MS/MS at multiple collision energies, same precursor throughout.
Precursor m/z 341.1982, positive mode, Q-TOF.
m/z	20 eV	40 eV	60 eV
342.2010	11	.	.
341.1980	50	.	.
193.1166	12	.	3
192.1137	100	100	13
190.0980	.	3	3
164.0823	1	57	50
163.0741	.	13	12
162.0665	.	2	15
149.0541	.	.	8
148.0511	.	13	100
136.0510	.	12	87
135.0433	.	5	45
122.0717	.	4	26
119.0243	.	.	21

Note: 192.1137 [C10H14N3O+] is the top peak at low CE, replaced by 148.0511 [C7H6N3O+] once the energy is high.
Q: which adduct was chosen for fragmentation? [M+H]+. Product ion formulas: 192.1137 C10H14N3O+, 164.0823 C8H10N3O+, 162.0665 C8H8N3O+, 148.0511 C7H6N3O+, 136.0510 C6H6N3O+, 122.0717 C6H8N3+, 119.0243 C6H3N2O+. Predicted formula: C19H24N4O2. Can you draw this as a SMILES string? CCN(CC)c1ccc(NC(=O)NC2c3ccccc3CC2O)cn1.
